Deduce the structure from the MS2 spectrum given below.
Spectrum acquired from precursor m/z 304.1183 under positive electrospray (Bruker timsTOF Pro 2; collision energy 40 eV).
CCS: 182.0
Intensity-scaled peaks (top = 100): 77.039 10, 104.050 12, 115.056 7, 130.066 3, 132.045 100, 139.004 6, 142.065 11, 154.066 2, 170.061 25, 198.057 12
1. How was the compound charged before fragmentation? [M+H]+
2. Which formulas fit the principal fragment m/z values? 198.057 C12H8NO2+; 170.061 C11H8NO+; 142.065 C10H8N+; 132.045 C8H6NO+; 104.050 C7H6N+
3. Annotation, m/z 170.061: C11H8NO+
4. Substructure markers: 77.039 = phenyl
5. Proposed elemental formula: C16H17NO5
6. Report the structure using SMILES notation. CC(C)OCc1cccc(NC(=O)c2cc(C(=O)O)co2)c1
